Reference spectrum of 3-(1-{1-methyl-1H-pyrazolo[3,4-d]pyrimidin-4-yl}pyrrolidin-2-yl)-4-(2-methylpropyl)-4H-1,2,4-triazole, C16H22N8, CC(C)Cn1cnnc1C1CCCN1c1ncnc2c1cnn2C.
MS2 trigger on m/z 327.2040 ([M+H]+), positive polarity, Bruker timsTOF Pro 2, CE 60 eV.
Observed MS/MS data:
major at m/z 133.0514, 187.0857, 202.1093.
moderate at m/z 70.0659, 78.0347, 150.0781, 159.0668, 160.0746, 173.0830, 174.0792, 175.0984, 185.0828, 186.0794, 200.0940.
minor at m/z 122.0722, 149.0834.
CCS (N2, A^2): 178.4
